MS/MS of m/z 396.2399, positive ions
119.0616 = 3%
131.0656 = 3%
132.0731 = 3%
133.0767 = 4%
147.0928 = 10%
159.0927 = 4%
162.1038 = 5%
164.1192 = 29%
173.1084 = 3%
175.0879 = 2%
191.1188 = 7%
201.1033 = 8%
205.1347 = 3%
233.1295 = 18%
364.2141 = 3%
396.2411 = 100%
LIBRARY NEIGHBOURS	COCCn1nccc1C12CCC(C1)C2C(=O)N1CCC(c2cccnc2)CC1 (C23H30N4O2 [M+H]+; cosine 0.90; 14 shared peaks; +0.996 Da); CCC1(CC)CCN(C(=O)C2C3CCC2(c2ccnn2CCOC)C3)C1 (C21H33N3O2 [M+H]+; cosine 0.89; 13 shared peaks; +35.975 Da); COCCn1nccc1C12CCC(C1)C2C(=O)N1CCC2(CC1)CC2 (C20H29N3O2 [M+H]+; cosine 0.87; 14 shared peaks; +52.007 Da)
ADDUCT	[M+H]+
FORMULA	C22H29N5O2
PRECURSOR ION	C22H30N5O2+
FRAGMENTS	233.1295 C13H17N2O2+; 201.1033 C12H13N2O+; 191.1188 C11H15N2O+; 164.1192 C9H14N3+; 162.1038 C9H12N3+; 159.0927 C10H11N2+; 147.0928 C9H11N2+; 133.0767 C8H9N2+
SMILES	c1(C2CCN(C(=O)C3C4CCC3(c3ccnn3CCOC)C4)CC2)ncccn1
INSTRUMENT	Bruker timsTOF Pro 2
COLLISION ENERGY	stepped 20/40/60 eV
CCS	201.4
